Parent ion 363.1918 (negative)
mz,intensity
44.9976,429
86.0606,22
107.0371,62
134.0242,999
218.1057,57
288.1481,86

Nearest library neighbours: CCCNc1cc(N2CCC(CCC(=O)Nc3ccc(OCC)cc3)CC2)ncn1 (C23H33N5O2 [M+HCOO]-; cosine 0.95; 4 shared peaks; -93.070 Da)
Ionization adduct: [M+HCOO]-
Candidate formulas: C8H24F2N8O3 (-1.1 ppm), C13H26F4N2O2 (+1.7 ppm), C18H26N2O3 (-2.3 ppm), C18H29ClF2 (+3.2 ppm), C11H26N8OS (-4.5 ppm); 9 CHNOPSFCl formulas within 5 ppm
What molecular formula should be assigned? C18H26N2O3
What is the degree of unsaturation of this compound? 7
Elucidated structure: CCCC(=O)N1CCC(C(=O)Nc2ccc(OCC)cc2)CC1
Instrument: Orbitrap ID-X
Energy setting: 60% (normalized)
